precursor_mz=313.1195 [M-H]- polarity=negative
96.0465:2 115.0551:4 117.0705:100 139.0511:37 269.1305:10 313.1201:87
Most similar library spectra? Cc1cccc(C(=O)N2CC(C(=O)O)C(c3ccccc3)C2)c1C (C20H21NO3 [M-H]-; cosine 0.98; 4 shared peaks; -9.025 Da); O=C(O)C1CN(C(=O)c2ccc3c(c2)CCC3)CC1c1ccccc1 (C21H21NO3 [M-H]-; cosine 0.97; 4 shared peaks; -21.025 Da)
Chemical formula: C17H18N2O4
What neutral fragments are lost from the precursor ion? CO2 (carbon dioxide) to 269.1305
Structure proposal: CCc1nc(C(=O)N2CC(C(=O)O)C(c3ccccc3)C2)co1
Instrument: Bruker timsTOF Pro 2
Energy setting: stepped 20/40/60 eV
Collision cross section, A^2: 183.2
